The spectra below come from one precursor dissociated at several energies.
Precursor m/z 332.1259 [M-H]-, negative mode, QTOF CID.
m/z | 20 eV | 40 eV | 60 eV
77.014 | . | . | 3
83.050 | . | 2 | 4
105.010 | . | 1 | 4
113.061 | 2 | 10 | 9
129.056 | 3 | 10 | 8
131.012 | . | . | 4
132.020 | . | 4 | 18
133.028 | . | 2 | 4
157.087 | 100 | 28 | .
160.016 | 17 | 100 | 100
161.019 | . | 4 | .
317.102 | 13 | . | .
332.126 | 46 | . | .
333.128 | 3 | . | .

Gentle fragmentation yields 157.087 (C8H13O3-) as the main ion, while stronger fragmentation makes 160.016 (C7H2N3O2-) the main ion.
{"formula": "C16H19N3O5", "smiles": "c1(C)noc2ncc(NC(=O)C3(C(=O)OCC)CCOCC3)cc12", "name": "ethyl 4-({3-methyl-[1,2]oxazolo[5,4-b]pyridin-5-yl}carbamoyl)oxane-4-carboxylate"}
